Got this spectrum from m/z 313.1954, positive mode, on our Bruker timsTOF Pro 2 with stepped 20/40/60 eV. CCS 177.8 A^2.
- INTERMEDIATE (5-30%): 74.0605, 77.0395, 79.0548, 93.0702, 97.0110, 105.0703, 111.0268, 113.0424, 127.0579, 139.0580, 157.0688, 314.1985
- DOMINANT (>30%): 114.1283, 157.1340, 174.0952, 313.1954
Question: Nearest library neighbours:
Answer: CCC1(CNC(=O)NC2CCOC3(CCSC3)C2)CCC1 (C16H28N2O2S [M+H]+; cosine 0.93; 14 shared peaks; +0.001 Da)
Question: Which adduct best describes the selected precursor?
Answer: [M+H]+
Question: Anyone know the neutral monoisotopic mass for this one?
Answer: 312.1871
Question: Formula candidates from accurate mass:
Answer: C24H24 (+1.0 ppm), C11H23F3N6O (-1.3 ppm), C16H28N2O2S (+3.1 ppm), C13H24N6O3 (-9.2 ppm); 23 CHNOPSFCl formulas within 10 ppm
Question: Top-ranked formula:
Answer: C16H28N2O2S
Question: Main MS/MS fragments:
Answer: 174.0952 C8H16NOS+; 157.1340 C8H17N2O+; 157.0688 C8H13OS+; 114.1283 C7H16N+; 105.0703 C8H9+
Question: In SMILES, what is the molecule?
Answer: CCCC1(CNC(=O)NC2CCOC3(CCSC3)C2)CC1
